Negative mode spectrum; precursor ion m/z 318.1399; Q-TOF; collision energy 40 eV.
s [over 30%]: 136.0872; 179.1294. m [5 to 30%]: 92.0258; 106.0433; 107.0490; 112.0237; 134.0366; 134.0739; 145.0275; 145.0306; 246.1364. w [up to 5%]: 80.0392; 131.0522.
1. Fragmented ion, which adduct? [M-H]-
2. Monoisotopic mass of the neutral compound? 319.1467
3. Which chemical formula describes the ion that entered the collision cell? C15H20N5OS-
4. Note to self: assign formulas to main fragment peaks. 179.1294 C9H15N4-, 136.0872 C7H10N3-, 134.0366 C6H4N3O-, 112.0237 C5H6NS-, 92.0258 C4H2N3-
5. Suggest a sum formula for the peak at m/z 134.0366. C6H4N3O-
6. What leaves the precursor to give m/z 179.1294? C6H5NOS
7. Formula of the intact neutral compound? C15H21N5OS
8. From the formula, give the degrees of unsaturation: 8
9. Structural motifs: amide, tertiary amine, piperazine, imidazole, thiazole
10. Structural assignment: CCc1ncc(C(=O)N2CCN(CC)C(c3ncc[nH]3)C2)s1
